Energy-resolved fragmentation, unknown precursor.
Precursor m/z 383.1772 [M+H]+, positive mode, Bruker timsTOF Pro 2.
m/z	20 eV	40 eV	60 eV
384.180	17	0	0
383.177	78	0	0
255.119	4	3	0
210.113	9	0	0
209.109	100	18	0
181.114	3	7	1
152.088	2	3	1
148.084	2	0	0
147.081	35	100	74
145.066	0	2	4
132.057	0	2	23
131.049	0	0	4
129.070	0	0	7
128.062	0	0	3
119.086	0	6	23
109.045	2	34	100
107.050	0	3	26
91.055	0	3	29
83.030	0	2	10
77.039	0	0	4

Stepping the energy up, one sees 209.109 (C11H14FN2O+) lose its lead to 109.045 (C7H6F+).
fragments: 209.109 C11H14FN2O+; 132.057 C9H8O+; 109.045 C7H6F+
formula: C22H23FN2O3
smiles: O=C1CN(C(=O)C2CCCc3c(O)cccc32)CCN1Cc1cccc(F)c1
